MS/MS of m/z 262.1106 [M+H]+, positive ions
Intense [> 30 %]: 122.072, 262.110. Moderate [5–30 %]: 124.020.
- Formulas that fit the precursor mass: C9H13F2N5O2 (-1.6 ppm), C12H12FN5O (+2.8 ppm), C10H17FN3O2P (-3.5 ppm); 18 CHNOPSFCl formulas within 10 ppm
- Empirical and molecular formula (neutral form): C12H12FN5O
- Any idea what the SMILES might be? c12ncnn1CCCC2NC(=O)c1cncc(F)c1
- Name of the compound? 5-fluoro-N-{5H,6H,7H,8H-[1,2,4]triazolo[1,5-a]pyridin-8-yl}pyridine-3-carboxamide
- Instrument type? Bruker timsTOF Pro 2
- Which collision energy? 20 eV
- Collision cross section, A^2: 159.1
